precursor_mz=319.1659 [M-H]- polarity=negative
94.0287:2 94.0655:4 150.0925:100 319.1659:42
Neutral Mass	320.1736
Candidate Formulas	C12H25ClN6O2 (+1.3 ppm), C17H24N2O4 (-1.3 ppm), C14H25FN2O5 (-4.9 ppm); 28 CHNOPSFCl formulas within 10 ppm
Formula	C17H24N2O4
Fragments	150.0925 C9H12NO-; 94.0655 C6H8N-
Smiles	CC1(C)CCc2onc(C(=O)N3CCCCC3CC(=O)O)c2C1
Instrument	Bruker timsTOF Pro 2
Collision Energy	20/40/60 eV combined
Ccs	187.7
